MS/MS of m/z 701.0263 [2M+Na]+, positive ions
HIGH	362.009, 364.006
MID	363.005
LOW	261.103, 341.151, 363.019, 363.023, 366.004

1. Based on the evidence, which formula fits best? C12H10ClN5O3S
2. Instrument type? Bruker timsTOF Pro 2
3. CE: 40 eV
4. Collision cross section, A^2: 245.2
